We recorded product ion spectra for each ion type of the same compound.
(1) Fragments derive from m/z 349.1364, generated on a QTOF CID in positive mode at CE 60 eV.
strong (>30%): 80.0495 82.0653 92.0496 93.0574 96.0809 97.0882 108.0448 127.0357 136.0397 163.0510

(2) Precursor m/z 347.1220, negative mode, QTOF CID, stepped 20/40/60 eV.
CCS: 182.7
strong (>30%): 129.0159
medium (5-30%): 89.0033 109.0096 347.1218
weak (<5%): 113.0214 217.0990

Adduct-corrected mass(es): 348.1291 from 349.1364 as [M+H]+; 348.1293 from 347.1220 as [M-H]-.
Assigned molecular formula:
C18H18F2N2O3
Q: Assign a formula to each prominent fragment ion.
from the [M+H]+ precursor, 136.0397 C7H6NO2+; 127.0357 C7H5F2+; 108.0448 C6H6NO+; 93.0574 C6H7N+; 80.0495 C5H6N+
Structure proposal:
c1ccc(C(=O)O)c(CN2CCC(Oc3ccc(F)cc3F)CC2)n1
What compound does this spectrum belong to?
2-{[4-(2,4-difluorophenoxy)piperidin-1-yl]methyl}pyridine-3-carboxylic acid
